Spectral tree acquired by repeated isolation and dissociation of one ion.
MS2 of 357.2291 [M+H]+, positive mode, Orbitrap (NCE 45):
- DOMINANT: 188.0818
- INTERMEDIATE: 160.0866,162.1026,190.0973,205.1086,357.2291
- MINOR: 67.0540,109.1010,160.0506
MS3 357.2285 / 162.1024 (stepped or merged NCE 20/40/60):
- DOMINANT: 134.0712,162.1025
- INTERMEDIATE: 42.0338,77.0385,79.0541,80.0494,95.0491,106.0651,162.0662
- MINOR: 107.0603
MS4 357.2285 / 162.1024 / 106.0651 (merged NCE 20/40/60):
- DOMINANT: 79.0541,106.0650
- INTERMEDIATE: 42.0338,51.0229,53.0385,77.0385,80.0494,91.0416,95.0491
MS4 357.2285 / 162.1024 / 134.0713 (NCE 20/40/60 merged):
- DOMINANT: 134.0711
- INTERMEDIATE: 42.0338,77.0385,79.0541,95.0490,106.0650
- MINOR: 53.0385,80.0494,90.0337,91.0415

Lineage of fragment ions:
C20H29N4O2+, minus C11H17NO2 gives C9H12N3+, minus C2H4N2 gives C7H8N+
C20H29N4O2+, minus C11H17NO2 gives C9H12N3+, minus C2H4 gives C7H8N3+
Formula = C20H28N4O2
Smiles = CCn1ncc2cc(C(=O)NC3CCC4(CCOCC4)CC3)c(C)nc21
